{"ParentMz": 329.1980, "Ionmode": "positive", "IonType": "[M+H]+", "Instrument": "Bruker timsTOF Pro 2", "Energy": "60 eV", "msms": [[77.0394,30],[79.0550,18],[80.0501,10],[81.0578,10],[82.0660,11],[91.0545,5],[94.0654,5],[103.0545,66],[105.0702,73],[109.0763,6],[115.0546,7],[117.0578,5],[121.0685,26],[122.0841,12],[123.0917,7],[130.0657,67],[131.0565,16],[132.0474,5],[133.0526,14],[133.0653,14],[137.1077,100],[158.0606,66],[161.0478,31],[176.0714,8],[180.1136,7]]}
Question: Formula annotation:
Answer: C18H24N4O2
Question: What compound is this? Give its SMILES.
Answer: Cc1nn(C)c(C)c1CCNC(=O)N1CCc2ccc(O)cc2C1
